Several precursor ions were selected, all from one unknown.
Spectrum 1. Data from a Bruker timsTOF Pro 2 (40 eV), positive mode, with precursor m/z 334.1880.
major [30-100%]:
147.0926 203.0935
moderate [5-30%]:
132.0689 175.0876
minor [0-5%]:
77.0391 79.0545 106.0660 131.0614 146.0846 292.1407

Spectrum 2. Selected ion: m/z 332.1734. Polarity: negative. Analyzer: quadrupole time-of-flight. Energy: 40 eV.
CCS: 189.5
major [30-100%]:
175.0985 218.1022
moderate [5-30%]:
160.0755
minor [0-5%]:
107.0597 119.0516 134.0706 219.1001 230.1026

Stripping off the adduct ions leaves 333.1807 from 334.1880 as [M+H]+, 333.1807 from 332.1734 as [M-H]-.
formula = C16H23N5O3
fragments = from the [M+H]+ precursor, 292.1407 C13H18N5O3+, 203.0935 C10H11N4O+
smiles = Cc1nn(C)c(C)c1-c1cc(C(=O)NCCC(=O)OC(C)C)[nH]n1
